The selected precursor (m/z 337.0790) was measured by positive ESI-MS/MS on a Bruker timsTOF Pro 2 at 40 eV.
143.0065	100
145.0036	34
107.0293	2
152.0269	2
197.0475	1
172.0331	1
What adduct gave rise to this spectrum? [M+H]+
Candidate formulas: C14H16N4O2S2 (+0.8 ppm), C13H18ClFN2O3S (+1.9 ppm), C10H22ClFN2O3S2 (-8.1 ppm); 111 CHNOPSFCl formulas within 10 ppm
Chemical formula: C13H18ClFN2O3S
Fragmentation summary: 143.0065 C7H5ClF+
Write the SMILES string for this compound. C(=O)(CNS(=O)(=O)Cc1ccc(F)c(Cl)c1)NC(C)(C)C
